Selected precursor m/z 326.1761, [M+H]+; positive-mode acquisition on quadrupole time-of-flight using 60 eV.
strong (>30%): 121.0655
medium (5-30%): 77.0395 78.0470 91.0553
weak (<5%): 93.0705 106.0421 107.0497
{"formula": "C20H23NO3", "groups": "amide; phenol; methoxy; benzene ring", "smiles": "COc1ccc(CN(C(=O)CCc2ccccc2O)C2CC2)cc1"}
